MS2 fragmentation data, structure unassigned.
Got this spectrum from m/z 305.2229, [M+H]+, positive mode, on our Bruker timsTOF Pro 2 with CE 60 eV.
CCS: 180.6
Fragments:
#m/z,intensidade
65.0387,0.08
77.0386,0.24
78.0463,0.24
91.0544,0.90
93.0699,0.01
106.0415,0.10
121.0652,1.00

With [M+H]+ as the ion type, we get M = 305.2229 - 1.0073 = 304.2156.
Considering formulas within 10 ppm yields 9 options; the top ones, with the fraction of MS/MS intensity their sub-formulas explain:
C11H28N8S -0.5 ppm, 52%
C18H28N2O2 +1.8 ppm, 100%
C13H29ClN6 +4.6 ppm, 43%
Assigned: C18H28N2O2; ppm error +1.8; rings + double bonds 6.
Fragment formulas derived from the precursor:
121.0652 C8H9O+, loss of C10H20N2O
106.0415 C7H6O+, loss of C11H23N2O
91.0544 C7H7+, loss of C11H22N2O2; benzyl/tropylium
78.0463 C6H6+, loss of C12H23N2O2
77.0386 C6H5+, loss of C12H24N2O2; phenyl
65.0387 C5H5+, loss of C13H24N2O2
The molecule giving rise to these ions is COc1cccc(CN(C)CC(=O)NC2CCCCC2C)c1 (C18H28N2O2).
